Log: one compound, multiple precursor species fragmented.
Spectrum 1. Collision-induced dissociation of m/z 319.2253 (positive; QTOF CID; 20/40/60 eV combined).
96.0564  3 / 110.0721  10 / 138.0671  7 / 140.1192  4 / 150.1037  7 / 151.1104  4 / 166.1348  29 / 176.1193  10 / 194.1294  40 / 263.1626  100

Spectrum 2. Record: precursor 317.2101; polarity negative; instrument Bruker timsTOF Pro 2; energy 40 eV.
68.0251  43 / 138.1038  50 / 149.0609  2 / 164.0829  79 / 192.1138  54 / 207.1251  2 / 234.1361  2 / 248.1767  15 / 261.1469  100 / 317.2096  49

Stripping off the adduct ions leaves 318.2180 from 319.2253 as [M+H]+, 318.2174 from 317.2101 as [M-H]-.
1. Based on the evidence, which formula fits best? C16H26N6O
2. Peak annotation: from the [M+H]+ precursor, 263.1626 C12H19N6O+; 194.1294 C10H16N3O+; 176.1193 C10H14N3+; 166.1348 C9H16N3+; 150.1037 C8H12N3+
3. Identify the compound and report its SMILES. CC(C(=O)Nc1cc(C(C)(C)C)nn1C(C)(C)C)n1cncn1
